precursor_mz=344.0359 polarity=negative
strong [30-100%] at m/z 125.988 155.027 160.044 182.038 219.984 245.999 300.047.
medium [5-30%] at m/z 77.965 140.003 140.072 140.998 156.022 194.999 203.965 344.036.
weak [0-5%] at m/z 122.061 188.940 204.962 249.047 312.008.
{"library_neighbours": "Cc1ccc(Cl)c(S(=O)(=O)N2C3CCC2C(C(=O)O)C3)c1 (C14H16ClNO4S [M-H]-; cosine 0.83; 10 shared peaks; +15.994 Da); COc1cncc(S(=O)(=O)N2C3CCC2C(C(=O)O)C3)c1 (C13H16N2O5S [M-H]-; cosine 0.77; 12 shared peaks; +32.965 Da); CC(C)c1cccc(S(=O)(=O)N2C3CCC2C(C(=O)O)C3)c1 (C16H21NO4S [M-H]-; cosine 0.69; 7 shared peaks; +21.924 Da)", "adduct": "[M-H]-", "neutral_mass": "345.0438", "formula": "C14H16ClNO5S", "fragments": "300.047 C13H15ClNO3S-; 219.984 C7H7ClNO3S-; 160.044 C6H10NO2S-", "neutral_losses": "CO2 (carbon dioxide) to 300.047", "smiles": "COc1ccc(Cl)c(S(=O)(=O)N2C3CCC2C(C(=O)O)C3)c1", "name": "7-(2-chloro-5-methoxybenzenesulfonyl)-7-azabicyclo[2.2.1]heptane-2-carboxylic acid", "instrument": "Bruker timsTOF Pro 2", "collision_energy": "40 eV", "ccs": "169.2"}
